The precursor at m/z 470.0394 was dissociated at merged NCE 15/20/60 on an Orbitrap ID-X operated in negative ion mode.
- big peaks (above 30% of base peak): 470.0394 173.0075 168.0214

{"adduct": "[M+Cl]-", "formula": "C21H19ClFNO4S", "smiles": "Cc1cc(S(=O)(=O)C(CNC(=O)Cc2ccc(Cl)cc2)c2ccco2)ccc1F", "name": "2-(4-chlorophenyl)-N-[2-(4-fluoro-3-methylbenzenesulfonyl)-2-(furan-2-yl)ethyl]acetamide"}
